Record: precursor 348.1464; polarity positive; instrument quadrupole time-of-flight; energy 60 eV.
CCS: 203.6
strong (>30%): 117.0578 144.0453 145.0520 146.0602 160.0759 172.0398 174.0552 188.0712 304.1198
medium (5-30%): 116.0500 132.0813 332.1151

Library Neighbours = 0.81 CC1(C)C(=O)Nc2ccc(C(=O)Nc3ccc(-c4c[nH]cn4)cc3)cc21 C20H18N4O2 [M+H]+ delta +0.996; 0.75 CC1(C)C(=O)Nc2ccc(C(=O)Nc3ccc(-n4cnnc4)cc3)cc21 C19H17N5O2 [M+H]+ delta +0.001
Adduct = [M+H]+
Formula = C19H17N5O2
Precursor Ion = C19H18N5O2+
Smiles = CC1(C)C(=O)Nc2ccc(C(=O)Nc3ccc(-n4cncn4)cc3)cc21
Name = 3,3-dimethyl-2-oxo-N-[4-(1H-1,2,4-triazol-1-yl)phenyl]-2,3-dihydro-1H-indole-5-carboxamide
